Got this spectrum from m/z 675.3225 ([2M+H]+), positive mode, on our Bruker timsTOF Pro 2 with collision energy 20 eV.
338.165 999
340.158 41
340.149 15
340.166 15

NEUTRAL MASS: 337.1572
FORMULA: C15H23N5O2S
